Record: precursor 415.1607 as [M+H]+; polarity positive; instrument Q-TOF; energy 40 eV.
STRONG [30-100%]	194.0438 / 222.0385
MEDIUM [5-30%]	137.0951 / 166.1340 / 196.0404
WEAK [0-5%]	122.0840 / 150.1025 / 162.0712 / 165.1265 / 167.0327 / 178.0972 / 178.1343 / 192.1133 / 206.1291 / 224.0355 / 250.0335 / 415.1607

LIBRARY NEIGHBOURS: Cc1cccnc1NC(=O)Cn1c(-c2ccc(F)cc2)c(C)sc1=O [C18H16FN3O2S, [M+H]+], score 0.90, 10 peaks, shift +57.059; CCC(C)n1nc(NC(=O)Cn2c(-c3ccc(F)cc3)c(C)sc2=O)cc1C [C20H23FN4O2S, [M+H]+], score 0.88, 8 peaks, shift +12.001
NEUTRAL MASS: 414.1526
CANDIDATE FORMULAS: C21H23FN4O2S (+2.0 ppm), C15H25F3N4O4S (-3.5 ppm), C15H24Cl2N10 (-6.8 ppm); 166 CHNOPSFCl formulas within 10 ppm
FORMULA: C21H23FN4O2S
GROUPS: amide, benzene ring, pyridine, thiazole, aryl fluoride
SMILES: CCN(CC)c1ccc(NC(=O)Cn2c(-c3ccc(F)cc3)c(C)sc2=O)cn1
